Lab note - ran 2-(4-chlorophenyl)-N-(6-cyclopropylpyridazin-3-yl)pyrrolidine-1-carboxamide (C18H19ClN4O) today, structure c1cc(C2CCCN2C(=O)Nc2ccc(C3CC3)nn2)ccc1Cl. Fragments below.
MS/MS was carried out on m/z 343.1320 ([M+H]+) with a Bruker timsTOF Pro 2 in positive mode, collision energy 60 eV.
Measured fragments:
pk 79.030 5; pk 89.039 4; pk 92.050 12; pk 115.055 29; pk 119.061 11; pk 125.016 74; pk 127.055 11; pk 128.062 28; pk 129.070 73; pk 130.078 100; pk 136.087 24; pk 162.067 15; pk 165.047 14
CCS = 183.3
